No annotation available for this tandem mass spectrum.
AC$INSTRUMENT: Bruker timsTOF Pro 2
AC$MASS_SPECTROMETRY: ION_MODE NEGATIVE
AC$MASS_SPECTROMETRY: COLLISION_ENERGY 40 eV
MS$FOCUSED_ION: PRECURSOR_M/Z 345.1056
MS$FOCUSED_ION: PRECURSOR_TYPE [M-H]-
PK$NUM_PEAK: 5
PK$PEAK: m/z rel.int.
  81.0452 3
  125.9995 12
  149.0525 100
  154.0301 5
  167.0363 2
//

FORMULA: C14H15FN8S
SMILES: Cc1ccc(F)c(-n2nnnc2CSc2nnc(N)n2C2CC2)c1
